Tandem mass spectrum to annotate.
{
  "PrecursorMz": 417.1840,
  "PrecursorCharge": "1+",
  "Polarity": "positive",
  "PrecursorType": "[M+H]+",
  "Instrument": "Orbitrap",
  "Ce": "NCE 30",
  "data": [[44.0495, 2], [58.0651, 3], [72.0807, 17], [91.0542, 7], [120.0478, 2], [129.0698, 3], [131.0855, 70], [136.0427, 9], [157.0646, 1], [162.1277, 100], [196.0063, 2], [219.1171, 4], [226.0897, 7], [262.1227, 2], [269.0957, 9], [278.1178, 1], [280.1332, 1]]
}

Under [M+H]+, neutral M equals 417.1840 - 1.0073 = 416.1767 Da.
Filtering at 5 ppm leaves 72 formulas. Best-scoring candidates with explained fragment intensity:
C22H28N2O4S -0.6 ppm, 100%
C15H23ClF2N10 +0.8 ppm, 97%
C20H22F2N6O2 -1.2 ppm, 98%
C17H29ClN6O2S +1.4 ppm, 98%
C16H29N6O3PS +1.9 ppm, 100%
Result: C22H28N2O4S (-0.6 ppm, RDBE 10). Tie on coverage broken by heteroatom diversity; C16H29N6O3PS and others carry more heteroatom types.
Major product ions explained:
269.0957 C12H17N2O3S+, loss of C10H12O
162.1277 C11H16N+, loss of C11H13NO4S
136.0427 C4H10NO2S+, loss of C18H19NO2
131.0855 C10H11+, loss of C12H18N2O4S
72.0807 C4H10N+, loss of C18H19NO4S
Confirmed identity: N-{[4-(diethylsulfamoyl)phenyl]methyl}-2-hydroxy-1,2,3,4-tetrahydronaphthalene-2-carboxamide, C22H28N2O4S, CCN(CC)S(=O)(=O)c1ccc(CNC(=O)C2(O)CCc3ccccc3C2)cc1
